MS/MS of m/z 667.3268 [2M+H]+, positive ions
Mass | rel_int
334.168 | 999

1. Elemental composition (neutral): C16H20FN5O2
2. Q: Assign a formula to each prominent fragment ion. 334.168 C16H21FN5O2+
3. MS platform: Bruker timsTOF Pro 2
4. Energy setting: 20 eV
5. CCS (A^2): 250.1
